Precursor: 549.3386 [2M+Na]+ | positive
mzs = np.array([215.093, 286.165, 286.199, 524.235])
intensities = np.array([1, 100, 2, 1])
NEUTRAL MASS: 263.1746
FORMULA: C13H21N5O
SMILES: Cc1cc(CNC(=O)N2CCCC2)nc(N(C)C)n1
NAME: N-{[2-(dimethylamino)-6-methylpyrimidin-4-yl]methyl}pyrrolidine-1-carboxamide
INSTRUMENT: Bruker timsTOF Pro 2
COLLISION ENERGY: 20 eV
CCS: 228.4
